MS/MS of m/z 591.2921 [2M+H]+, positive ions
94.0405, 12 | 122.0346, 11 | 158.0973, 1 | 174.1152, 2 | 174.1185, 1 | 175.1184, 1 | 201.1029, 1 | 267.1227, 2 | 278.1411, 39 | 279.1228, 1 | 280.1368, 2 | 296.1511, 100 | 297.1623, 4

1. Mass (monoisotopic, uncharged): 295.1433
2. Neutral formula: C16H17N5O
3. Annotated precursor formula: C32H35N10O2+
4. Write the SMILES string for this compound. CCCn1ccc2cc(NC(=O)c3nccnc3N)ccc21
5. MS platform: Bruker timsTOF Pro 2
6. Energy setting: 20/40/60 eV combined
7. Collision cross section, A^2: 251.1
